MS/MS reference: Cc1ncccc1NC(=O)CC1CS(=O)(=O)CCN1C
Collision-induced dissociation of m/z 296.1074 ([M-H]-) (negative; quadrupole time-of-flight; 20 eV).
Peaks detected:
296.1090 19 C13H18N3O3S-
162.0593 100 C6H12NO2S-
131.0165 8 C5H7O2S-
119.0168 11 C4H7O2S-
107.0603 2 C6H7N2-
90.9861 2 C2H3O2S-
